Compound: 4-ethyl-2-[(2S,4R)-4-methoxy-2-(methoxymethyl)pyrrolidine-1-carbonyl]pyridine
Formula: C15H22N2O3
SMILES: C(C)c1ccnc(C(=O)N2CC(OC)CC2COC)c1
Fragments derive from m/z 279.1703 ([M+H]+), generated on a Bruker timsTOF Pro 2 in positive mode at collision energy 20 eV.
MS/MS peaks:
abundant (over 30%): [247.145 [C14H19N2O2+]	279.171 [C15H23N2O3+]]
less abundant (5 to 30%): [106.066 [C7H8N+]	134.061 [C8H8NO+]	207.114 [C11H15N2O2+]	215.119 [C13H15N2O+]]
low abundance (up to 5%): [189.103 [C11H13N2O+]	197.108 [C13H13N2+]]
